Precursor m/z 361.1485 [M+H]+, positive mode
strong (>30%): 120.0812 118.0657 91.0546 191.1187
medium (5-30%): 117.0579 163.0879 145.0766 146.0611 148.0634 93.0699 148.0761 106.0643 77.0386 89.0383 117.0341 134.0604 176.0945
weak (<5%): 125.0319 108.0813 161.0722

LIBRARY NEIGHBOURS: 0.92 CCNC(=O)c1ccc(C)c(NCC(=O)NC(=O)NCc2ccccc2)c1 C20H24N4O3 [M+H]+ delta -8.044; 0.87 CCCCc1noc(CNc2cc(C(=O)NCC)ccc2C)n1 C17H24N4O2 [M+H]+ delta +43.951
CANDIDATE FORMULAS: C15H19F3N4O3 (+0.8 ppm), C15H22F2N4O2S (-5.4 ppm), C14H25N4O3PS (+7.6 ppm); 85 CHNOPSFCl formulas within 10 ppm
FORMULA: C15H19F3N4O3
FRAGMENTS: 148.0761 C9H10NO+, 148.0634 C8H8N2O+, 120.0812 C8H10N+, 118.0657 C8H8N+, 106.0643 C7H8N+, 93.0699 C7H9+, 91.0546 C7H7+, 77.0386 C6H5+
GROUPS: amide, imide, aniline nitrogen, urea, benzene ring, trifluoromethyl
SMILES: CCNC(=O)c1ccc(C)c(NCC(=O)NC(=O)NCC(F)(F)F)c1
INSTRUMENT: Bruker timsTOF Pro 2
COLLISION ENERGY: 60 eV
CCS: 174.6
